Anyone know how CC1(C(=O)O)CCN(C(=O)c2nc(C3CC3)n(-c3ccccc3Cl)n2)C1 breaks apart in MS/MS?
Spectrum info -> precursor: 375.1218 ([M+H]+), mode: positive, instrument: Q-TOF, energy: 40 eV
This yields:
139.0063	2
151.0064	10
179.0014	3
246.0436	100
264.0546	7
329.1186	7
375.1231	4
